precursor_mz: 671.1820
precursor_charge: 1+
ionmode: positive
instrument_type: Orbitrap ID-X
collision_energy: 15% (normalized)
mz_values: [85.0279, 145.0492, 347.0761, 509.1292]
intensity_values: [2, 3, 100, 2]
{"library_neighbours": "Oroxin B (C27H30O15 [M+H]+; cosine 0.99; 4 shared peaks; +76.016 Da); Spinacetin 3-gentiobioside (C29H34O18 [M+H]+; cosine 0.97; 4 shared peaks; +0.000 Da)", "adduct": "[M+H]+", "neutral_mass": "670.1745", "formula": "C29H34O18", "fragments": "347.0761 C17H15O8+, 145.0492 C6H9O4+", "class": "Phenylpropanoids and polyketides / Flavonoids", "np_class": "Shikimates and Phenylpropanoids > Flavonoids", "smiles": "COc1cc(-c2oc3c(OC)c(O)cc(O)c3c(=O)c2OC2OC(CO)C(O)C(O)C2OC2OC(CO)C(O)C(O)C2O)ccc1O", "name": "Limocitrin 3-O-sophoroside"}
